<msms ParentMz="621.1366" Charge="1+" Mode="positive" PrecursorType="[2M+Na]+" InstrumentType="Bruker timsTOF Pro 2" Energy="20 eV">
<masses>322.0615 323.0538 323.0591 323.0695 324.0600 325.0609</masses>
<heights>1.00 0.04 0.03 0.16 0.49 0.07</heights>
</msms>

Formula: C14H15ClFNO3. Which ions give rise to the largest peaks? 322.0615 C14H15ClFNNaO3+.
